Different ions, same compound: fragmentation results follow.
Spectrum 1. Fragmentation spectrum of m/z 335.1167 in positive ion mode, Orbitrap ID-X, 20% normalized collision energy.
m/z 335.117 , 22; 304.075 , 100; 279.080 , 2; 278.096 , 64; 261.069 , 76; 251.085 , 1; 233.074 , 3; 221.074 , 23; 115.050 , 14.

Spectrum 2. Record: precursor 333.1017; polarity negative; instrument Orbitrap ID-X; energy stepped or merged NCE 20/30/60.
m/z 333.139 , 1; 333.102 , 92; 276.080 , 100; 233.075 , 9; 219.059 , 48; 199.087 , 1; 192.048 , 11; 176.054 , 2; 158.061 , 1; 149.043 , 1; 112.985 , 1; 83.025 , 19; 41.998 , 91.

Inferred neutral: 334.1094 from 335.1167 as [M+H]+; 334.1090 from 333.1017 as [M-H]-
{"formula": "C15H18N4O3S", "fragments": "from the [M-H]- precursor, 276.080 C13H14N3O2S-, 233.075 C12H13N2OS-, 219.059 C11H11N2OS-, 83.025 C3H3N2O-, 41.998 CNO-", "smiles": "C1CCCCc2sc3ncn(CC(=O)NC(=O)NC)c(=O)c3c21", "name": "N-methyl-N'-[(4-oxo-6,7,8,9-tetrahydro-4H-cyclohepta[4,5]thieno[2,3-d]pyrimidin-3(5H)-yl)acetyl]urea"}
